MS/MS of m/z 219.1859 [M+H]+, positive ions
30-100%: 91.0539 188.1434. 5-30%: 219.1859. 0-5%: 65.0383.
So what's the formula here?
C14H22N2
Main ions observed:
188.1434 C13H18N+, 91.0539 C7H7+
Annotated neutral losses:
CH5N (methylamine) to 188.1434
Annotated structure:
CNC1CN(Cc2ccccc2)CCC1C
Which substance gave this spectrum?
1-BENZYL-N,4-DIMETHYLPIPERIDIN-3-AMINE
Instrument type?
Orbitrap ID-X
Which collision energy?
merged NCE 20/30/60
